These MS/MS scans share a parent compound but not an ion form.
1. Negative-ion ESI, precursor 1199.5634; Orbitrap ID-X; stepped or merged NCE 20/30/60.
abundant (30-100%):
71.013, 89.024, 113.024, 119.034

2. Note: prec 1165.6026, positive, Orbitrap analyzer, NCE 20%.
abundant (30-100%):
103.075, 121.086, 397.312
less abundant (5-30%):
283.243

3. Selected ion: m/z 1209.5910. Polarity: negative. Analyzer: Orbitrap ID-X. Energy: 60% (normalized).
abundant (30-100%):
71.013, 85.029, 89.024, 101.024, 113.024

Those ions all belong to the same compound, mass 1164.5940 from 1199.5634 as [M+Cl]-; 1164.5953 from 1165.6026 as [M+H]+; 1164.5928 from 1209.5910 as [M+HCOO]-.
- Assigned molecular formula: C56H92O25
- Base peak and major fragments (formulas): from the [M+HCOO]- precursor, 113.024 C5H5O3-; 101.024 C4H5O3-; 89.024 C3H5O3-; 85.029 C4H5O2-; 71.013 C3H3O2-
- Putative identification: Glyco-diosgenin
- Top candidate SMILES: CC1CCC2(OC1)OC1CC3C4CC=C5CC(OCCC(COC6OC(CO)C(OC7OC(CO)C(O)C(O)C7O)C(O)C6O)COC6OC(CO)C(OC7OC(CO)C(O)C(O)C7O)C(O)C6O)CCC5(C)C4CCC3(C)C1C2C
